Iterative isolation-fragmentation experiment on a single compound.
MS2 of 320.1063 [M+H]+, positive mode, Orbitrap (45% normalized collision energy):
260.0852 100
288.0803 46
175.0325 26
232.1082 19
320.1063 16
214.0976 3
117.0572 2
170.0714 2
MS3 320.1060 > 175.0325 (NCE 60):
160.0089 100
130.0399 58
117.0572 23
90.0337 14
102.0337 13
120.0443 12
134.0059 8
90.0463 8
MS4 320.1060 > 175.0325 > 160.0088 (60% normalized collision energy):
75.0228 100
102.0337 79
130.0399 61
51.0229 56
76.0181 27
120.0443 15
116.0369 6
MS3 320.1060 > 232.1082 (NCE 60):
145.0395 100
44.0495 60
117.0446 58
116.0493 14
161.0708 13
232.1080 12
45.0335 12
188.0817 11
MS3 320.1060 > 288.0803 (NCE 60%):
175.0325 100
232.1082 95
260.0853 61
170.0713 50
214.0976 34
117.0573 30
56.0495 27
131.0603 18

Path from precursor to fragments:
C15H18N3O3S+ -(C6H11NO3)-> C9H7N2S+ -(CH3)-> C8H4N2S+
C15H18N3O3S+ -(CH4O)-> C14H14N3O2S+
Formula: C15H17N3O3S
Smiles: COC(=O)CSc1nc(N2CCOCC2)c2ccccc2n1
